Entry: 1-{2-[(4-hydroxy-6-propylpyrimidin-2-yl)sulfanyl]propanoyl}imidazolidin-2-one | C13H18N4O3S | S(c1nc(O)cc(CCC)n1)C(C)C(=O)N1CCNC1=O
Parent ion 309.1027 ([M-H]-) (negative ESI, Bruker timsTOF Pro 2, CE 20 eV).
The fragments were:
Big peaks | 178.099,221.104,223.055 [C10H11N2O2S-]
Mid-size peaks | 169.044 [C7H9N2OS-],197.075 [C9H13N2OS-],309.103 [C13H17N4O3S-]
Ion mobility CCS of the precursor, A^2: 175.3
